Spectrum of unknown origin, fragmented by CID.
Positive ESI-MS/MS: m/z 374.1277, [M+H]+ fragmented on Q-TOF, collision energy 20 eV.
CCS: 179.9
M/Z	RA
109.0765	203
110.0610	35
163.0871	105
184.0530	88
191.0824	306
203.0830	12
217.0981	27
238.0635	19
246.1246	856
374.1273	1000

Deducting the [M+H]+ adduct from the precursor gives 374.1277 - 1.0073 = 373.1204 Da.
Against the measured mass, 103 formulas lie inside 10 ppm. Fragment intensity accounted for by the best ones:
C17H19N5O3S -1.2 ppm, 100%
C14H17F2N5O5 +1.7 ppm, 100%
C15H13F2N9O -1.8 ppm, 100%
C17H16F5N3O -2.5 ppm, 100%
C19H20ClN3O3 +3.0 ppm, 100%
Product-ion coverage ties C19H20ClN3O3 with C17H19N5O3S; formula assigned as C19H20ClN3O3 (+3.0 ppm, RDBE 11).
Fragment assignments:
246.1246 C13H16N3O2+, loss of C6H5ClO
191.0824 C10H11N2O2+, loss of C9H10ClNO
184.0530 C9H11ClNO+, loss of C10H10N2O2
163.0871 C9H11N2O+, loss of C10H10ClNO2
110.0610 C6H8NO+, loss of C13H13ClN2O2
109.0765 C6H9N2+, loss of C13H12ClNO3
Candidate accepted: CN(C(=O)C1CC(=O)N(CCOc2ccccc2Cl)C1)c1cccnc1, C19H20ClN3O3.
